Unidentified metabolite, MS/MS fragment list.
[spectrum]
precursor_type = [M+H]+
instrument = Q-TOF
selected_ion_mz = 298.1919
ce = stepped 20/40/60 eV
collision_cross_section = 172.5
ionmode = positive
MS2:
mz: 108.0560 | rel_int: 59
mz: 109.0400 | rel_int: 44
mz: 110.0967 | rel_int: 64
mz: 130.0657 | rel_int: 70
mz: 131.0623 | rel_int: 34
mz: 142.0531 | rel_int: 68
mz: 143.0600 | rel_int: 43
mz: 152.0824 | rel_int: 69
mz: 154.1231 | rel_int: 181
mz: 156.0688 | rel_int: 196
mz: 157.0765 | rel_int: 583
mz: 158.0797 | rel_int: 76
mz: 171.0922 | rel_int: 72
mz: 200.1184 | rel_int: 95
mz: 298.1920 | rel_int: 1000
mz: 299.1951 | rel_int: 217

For [M+H]+ the neutral molecule weighs 298.1919 - 1.0073 = 297.1846.
We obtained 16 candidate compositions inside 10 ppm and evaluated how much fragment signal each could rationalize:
C18H23N3O +1.7 ppm, 80%
C8H21F2N9O +3.1 ppm, 49%
C11H20FN9 +6.9 ppm, 32%
Since C18H23N3O explains more fragment intensity than any rival, it was chosen (+1.7 ppm, RDBE 9).
Going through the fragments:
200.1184 C12H14N3+, loss of C6H10O
171.0922 C11H11N2+, loss of C7H13NO
157.0765 C10H9N2+, loss of C8H15NO
156.0688 C10H8N2+, loss of C8H16NO
154.1231 C9H16NO+, loss of C9H8N2
Annotated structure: 4-[(3-methylquinoxalin-2-yl)methyl]-octahydro-2H-1,4-benzoxazine (C18H23N3O), C1CCCC2OCCN(Cc3nc4ccccc4nc3C)C12
The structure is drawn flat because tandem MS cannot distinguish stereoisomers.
